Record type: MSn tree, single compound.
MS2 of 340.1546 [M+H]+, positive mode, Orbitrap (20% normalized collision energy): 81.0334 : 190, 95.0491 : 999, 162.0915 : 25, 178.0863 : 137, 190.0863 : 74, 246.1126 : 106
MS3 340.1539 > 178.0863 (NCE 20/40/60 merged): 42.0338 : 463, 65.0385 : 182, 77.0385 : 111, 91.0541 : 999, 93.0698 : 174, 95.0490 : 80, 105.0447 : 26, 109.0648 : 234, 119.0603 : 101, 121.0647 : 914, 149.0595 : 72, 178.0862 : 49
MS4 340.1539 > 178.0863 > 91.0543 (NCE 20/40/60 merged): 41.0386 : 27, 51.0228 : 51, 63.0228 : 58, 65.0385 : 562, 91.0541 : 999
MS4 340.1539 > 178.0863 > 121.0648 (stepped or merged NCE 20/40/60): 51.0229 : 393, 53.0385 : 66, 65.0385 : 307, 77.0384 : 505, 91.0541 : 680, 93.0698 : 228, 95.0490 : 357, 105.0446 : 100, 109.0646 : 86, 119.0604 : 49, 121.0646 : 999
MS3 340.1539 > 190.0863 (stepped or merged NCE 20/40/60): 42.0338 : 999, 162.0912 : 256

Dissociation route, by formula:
C20H22NO4+ -(C10H10O2)-> C10H12NO2+ -(C3H5NO2)-> C7H7+
C20H22NO4+ -(C10H10O2)-> C10H12NO2+ -(C2H3NO)-> C8H9O+
C20H22NO4+ -(C9H10O2)-> C11H12NO2+
What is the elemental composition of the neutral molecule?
C20H21NO4
Putative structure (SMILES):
c1(OCC(=O)N(Cc2ccco2)Cc2ccc(C)o2)cccc(C)c1
